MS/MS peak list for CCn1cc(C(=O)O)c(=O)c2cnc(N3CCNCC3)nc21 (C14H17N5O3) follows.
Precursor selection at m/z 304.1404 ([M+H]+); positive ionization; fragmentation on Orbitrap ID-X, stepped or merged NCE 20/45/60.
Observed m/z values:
217.109	100
189.077	66
304.142	64
148.051	19
162.066	14
260.151	9
261.099	8
233.067	6
70.065	6
243.124	6
163.062	5
215.093	5
213.091	4
191.093	4
95.024	4
187.062	3
198.068	3
176.082	3
146.035	3
215.057	3
